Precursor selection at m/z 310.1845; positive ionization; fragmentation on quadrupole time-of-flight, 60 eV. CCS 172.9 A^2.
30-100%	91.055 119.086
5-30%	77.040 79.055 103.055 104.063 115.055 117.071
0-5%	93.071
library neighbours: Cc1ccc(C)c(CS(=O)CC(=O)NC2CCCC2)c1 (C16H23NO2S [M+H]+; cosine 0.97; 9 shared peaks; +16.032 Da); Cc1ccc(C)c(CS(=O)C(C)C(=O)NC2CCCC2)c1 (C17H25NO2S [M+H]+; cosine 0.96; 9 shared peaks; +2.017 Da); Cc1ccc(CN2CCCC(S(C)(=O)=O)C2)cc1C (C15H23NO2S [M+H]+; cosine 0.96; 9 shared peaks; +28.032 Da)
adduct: [M+H]+
formula: C17H27NO2S
precursor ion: C17H28NO2S+
fragments: 119.086 C9H11+, 117.071 C9H9+, 104.063 C8H8+, 103.055 C8H7+, 93.071 C7H9+, 91.055 C7H7+, 77.040 C6H5+
smiles: CCC(C)(C)NC(=O)C(C)S(=O)Cc1cc(C)ccc1C
